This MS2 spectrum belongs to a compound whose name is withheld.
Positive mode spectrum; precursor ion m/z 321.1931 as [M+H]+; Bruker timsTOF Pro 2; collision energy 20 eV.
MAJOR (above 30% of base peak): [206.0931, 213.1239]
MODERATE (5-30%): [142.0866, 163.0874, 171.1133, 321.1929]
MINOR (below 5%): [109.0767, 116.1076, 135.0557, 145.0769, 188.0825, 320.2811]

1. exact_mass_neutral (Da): 320.1848
2. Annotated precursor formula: C16H25N4O3+
3. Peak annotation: 213.1239 C10H17N2O3+; 206.0931 C10H12N3O2+; 171.1133 C8H15N2O2+; 163.0874 C9H11N2O+; 142.0866 C7H12NO2+; 116.1076 C6H14NO+; 109.0767 C6H9N2+
4. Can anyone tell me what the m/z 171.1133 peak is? C8H15N2O2+
5. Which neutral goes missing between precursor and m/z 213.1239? C6H8N2
6. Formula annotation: C16H24N4O3
7. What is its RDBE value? 7
8. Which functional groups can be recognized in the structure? amide; urea; pyridine; morpholine
9. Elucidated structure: Cc1ccc(NC(=O)CCNC(=O)N2CC(C)OC(C)C2)nc1
10. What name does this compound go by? 3-[(2,6-dimethylmorpholine-4-carbonyl)amino]-N-(5-methylpyridin-2-yl)propanamide
